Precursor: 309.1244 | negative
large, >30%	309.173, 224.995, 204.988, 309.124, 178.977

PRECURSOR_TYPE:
[M+Cl]-
Which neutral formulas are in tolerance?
C10H19FN6O2 (-1.3 ppm), C12H22F4O2 (-2.2 ppm), C13H18N6O (+2.9 ppm), C12H23ClN4O (-3.8 ppm), C13H26N2S2 (+4.6 ppm); 7 CHNOPSFCl formulas within 5 ppm
Composition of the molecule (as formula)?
C13H18N6O
Give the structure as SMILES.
CC(C)(NC(N)=O)c1cn(CCc2cccnc2)nn1
Instrument:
Orbitrap ID-X
Energy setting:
15% (normalized)
